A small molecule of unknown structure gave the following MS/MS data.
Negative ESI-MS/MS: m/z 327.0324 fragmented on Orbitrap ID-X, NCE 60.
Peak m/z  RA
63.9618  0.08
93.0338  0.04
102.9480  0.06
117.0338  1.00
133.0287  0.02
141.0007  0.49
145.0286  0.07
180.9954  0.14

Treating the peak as [M-H]- leaves a neutral of 327.0324 + 1.0073 = 328.0397 Da.
Filtering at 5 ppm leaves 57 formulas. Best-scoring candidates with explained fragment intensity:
C12H12F4O4S +1.3 ppm, 97%
C15H14F2O2S2 -2.0 ppm, 97%
C17H12O5S -2.6 ppm, 97%
Fragment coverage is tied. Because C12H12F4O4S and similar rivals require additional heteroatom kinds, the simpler C17H12O5S is chosen (-2.6 ppm; RDBE 12).
Subformula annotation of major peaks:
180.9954 C8H5O3S-, loss of C9H6O2
145.0286 C9H5O2-, loss of C8H6O3S
141.0007 C6H5O2S-, loss of C11H6O3
117.0338 C8H5O-, loss of C9H6O4S
63.9618 O2S-, loss of C17H11O3
Annotation: c1c(C(=O)CS(=O)(=O)c2ccccc2)c(=O)oc2ccccc12, C17H12O5S
Compound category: Phenylpropanoids and polyketides > Coumarins and derivatives
